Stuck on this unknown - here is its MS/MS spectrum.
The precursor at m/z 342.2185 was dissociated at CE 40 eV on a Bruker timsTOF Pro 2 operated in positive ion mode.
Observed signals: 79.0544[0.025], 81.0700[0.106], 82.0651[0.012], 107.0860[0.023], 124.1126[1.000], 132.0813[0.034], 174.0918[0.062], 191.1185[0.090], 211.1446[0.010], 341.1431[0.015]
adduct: [M+H]+
formula: C20H27N3O2
smiles: CC(=O)Nc1cccc2c1CCN(C(=O)C1CC3CCCCC3N1)C2
